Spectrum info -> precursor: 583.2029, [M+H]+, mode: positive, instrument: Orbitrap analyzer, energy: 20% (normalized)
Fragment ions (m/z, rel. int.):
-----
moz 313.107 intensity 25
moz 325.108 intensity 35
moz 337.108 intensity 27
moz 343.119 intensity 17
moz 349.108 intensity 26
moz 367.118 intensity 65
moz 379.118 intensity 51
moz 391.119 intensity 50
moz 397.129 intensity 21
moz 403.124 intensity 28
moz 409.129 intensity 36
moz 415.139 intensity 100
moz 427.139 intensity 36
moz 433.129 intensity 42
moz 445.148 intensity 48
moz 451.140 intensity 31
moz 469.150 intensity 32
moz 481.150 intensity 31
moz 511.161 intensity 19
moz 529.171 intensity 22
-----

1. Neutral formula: C27H34O14
2. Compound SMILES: O=C(CCc1ccccc1)c1c(O)c(C2OC(CO)C(O)C(O)C2O)c(O)c(C2OC(CO)C(O)C(O)C2O)c1O
